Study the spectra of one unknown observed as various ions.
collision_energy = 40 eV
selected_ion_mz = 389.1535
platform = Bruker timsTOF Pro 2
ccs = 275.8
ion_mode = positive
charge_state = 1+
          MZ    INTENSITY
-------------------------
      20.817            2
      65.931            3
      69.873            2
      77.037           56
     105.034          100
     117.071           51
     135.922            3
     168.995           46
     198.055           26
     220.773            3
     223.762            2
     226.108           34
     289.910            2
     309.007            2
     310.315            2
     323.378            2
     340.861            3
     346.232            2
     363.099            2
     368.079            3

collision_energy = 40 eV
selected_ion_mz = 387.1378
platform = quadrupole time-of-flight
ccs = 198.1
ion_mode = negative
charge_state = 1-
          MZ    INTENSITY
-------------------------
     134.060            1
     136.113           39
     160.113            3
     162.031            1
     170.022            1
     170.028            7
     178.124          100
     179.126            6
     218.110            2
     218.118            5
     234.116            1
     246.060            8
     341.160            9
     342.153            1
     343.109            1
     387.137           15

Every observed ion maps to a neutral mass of 388.1462 from 389.1535 as [M+H]+, 388.1451 from 387.1378 as [M-H]-.
Formula: C20H24N2O4S
Fragments: from the [M-H]- precursor, 246.060 C13H12NO2S-; 218.118 C13H16NO2-; 178.124 C11H16NO-; 170.028 C7H8NO2S-; 160.113 C11H14N-
Smiles: CC1CN(C(=O)c2cccc(S(=O)(=O)NCc3ccccc3)c2)CC(C)O1
Name: N-benzyl-3-(2,6-dimethylmorpholine-4-carbonyl)benzene-1-sulfonamide
